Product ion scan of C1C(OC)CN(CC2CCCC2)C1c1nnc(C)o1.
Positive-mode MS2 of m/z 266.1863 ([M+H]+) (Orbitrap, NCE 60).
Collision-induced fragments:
mz & Int. \\
55.0540 & 68 \\
68.0492 & 100 \\
82.0648 & 3 \\
83.0852 & 23 \\
100.0754 & 13 \\
114.0910 & 8 \\
150.1274 & 40 \\
182.1538 & 14 \\
